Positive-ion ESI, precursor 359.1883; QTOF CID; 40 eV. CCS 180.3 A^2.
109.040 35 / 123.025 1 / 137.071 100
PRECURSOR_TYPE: [M+H]+. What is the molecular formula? C19H23FN4O2. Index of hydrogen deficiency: 10. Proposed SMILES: C1CCN(C(=O)c2ccc(F)cc2)CCN1C(=O)c1cnn(CC)c1C. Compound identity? 1-(1-ethyl-5-methyl-1H-pyrazole-4-carbonyl)-4-(4-fluorobenzoyl)-1,4-diazepane.
